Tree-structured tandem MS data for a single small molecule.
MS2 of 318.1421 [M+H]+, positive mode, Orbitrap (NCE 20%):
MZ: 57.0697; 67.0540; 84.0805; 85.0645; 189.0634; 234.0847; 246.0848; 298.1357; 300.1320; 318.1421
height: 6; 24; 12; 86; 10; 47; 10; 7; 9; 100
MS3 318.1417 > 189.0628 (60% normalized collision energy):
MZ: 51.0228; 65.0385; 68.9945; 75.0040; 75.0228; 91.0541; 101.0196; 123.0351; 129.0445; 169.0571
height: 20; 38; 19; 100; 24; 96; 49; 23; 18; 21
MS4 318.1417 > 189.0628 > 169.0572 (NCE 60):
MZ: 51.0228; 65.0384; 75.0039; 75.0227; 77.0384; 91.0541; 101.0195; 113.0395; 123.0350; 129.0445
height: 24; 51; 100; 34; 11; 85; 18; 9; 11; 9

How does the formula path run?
C14H19F3N3O2+ -(C6H11NO2)-> C8H8F3N2+ -(FH)-> C8H7F2N2+
Assigned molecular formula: C14H18F3N3O2. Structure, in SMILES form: O=C(Cn1nc(C(F)(F)F)cc1C1CC1)NCC1CCCO1.
